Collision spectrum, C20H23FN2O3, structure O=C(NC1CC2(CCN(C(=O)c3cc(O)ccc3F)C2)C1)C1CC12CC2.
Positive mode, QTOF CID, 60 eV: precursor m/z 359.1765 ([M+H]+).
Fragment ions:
77.038 12 C6H5+
83.029 32 C5H4F+
91.054 10 C7H7+
93.070 5 C7H9+
111.024 40 C6H4FO+
139.019 100 C7H4FO2+
141.011 3
CCS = 195.3
